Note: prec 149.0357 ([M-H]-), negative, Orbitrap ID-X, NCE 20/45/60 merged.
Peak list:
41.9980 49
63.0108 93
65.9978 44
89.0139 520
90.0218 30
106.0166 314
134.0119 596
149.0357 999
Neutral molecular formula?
C7H6N2O2
Identify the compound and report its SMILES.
COc1cc[nH]c(=O)c1C#N
Identity:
3-Pyridinecarbonitrile, 1,2-dihydro-4-methoxy-2-oxo-
